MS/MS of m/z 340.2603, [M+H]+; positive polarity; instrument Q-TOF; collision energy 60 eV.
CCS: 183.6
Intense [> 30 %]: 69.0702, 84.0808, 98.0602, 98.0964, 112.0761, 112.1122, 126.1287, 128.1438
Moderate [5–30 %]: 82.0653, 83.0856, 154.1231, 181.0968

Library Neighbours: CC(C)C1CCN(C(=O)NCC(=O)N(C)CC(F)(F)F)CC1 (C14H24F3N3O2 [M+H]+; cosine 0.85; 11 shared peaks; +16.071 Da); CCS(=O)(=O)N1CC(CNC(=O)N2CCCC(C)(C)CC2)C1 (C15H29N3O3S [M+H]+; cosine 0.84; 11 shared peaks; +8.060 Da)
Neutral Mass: 339.2522
Formula: C18H33N3O3
Precursor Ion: C18H34N3O3+
Fragments: 128.1438 C8H18N+; 126.1287 C8H16N+; 112.1122 C7H14N+; 112.0761 C6H10NO+; 98.0964 C6H12N+; 98.0602 C5H8NO+; 84.0808 C5H10N+; 69.0702 C5H9+
Diagnostic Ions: 84.0808 = tetrahydropyridinium (piperidine type)
Groups: amide; methoxy; urea; piperidine
Smiles: COCCC(=O)N1CCC(NC(=O)N2CCC(C)CC(C)C2)CC1
